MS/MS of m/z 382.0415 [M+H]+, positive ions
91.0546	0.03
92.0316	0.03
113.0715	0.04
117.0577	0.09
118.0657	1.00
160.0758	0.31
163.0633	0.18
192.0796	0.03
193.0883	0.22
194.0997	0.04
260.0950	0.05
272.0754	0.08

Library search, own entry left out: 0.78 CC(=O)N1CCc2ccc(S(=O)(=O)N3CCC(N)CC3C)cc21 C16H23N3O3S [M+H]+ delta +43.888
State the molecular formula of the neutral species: C16H15NO6S2
Annotated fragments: 118.0657 C8H8N+, 117.0577 C8H7N+
Determine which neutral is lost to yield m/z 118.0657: C8H8O6S2
Any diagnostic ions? 91.0546 = benzyl/tropylium
Any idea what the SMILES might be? N1(S(=O)(=O)c2ccccc2S(C)(=O)=O)c2ccccc2CC1C(=O)O
Instrument: Bruker timsTOF Pro 2
CE: 40 eV
CCS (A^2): 183.7
